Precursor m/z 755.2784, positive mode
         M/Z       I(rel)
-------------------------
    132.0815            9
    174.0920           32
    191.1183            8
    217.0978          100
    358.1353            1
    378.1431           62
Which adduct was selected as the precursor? [2M+H]+. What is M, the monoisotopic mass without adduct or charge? 377.1351. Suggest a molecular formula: C19H18F3N3O2. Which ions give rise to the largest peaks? 191.1183 C11H15N2O+. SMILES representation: CC(=O)Nc1cccc2c1CCN(C(=O)Nc1ccc(C(F)(F)F)cc1)C2. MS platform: Bruker timsTOF Pro 2. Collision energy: stepped 20/40/60 eV. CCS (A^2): 257.1.
